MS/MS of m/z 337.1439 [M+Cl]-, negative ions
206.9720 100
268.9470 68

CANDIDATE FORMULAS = C16H22N4O2 (+0.7 ppm), C16H30OS2 (+2.3 ppm), C13H26ClF3N2 (+2.8 ppm); 9 CHNOPSFCl formulas within 5 ppm
FORMULA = C16H22N4O2
INSTRUMENT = Orbitrap ID-X
COLLISION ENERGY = NCE 20
